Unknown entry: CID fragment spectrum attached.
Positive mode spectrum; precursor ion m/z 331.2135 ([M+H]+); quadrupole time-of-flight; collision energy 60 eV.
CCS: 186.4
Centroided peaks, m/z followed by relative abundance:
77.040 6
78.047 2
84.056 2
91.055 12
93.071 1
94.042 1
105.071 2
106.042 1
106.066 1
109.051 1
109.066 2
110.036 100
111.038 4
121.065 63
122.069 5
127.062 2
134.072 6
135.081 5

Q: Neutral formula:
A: C18H26N4O2
Q: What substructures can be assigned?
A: amide, methoxy, aniline nitrogen, benzene ring, pyrazole
Q: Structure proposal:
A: C(=O)(NC(C)(C)Cc1ccc(OC)cc1)c1cnn(C(C)C)c1N
